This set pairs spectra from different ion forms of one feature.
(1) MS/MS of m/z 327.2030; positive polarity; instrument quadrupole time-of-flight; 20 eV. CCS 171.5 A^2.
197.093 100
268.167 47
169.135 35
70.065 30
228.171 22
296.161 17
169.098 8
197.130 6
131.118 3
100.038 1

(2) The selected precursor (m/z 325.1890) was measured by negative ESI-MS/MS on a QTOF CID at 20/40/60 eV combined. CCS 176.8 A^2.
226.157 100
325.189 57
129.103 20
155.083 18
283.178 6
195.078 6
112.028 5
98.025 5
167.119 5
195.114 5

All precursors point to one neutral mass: 326.1957 from 327.2030 as [M+H]+, 326.1963 from 325.1890 as [M-H]-.
1. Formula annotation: C15H26N4O4
2. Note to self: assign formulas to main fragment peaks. from the [M+H]+ precursor, 268.167 C13H22N3O3+; 228.171 C11H22N3O2+; 197.093 C9H13N2O3+; 169.135 C9H17N2O+; 70.065 C4H8N+
3. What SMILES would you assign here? CC(C)C(NC(=O)C1CCCN1C(=O)CNC(C)=O)C(=O)NC
